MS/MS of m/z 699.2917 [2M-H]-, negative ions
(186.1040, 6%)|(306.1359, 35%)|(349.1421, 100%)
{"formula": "C18H18N6O2", "fragments": "349.1421 C18H17N6O2-, 306.1359 C17H16N5O-, 186.1040 C11H12N3-", "smiles": "Cc1nn(C)c2nc(C3CC3)cc(C(=O)Nc3cccc(C(N)=O)n3)c12", "instrument": "Bruker timsTOF Pro 2", "collision_energy": "20/40/60 eV combined", "ccs": "246.3"}
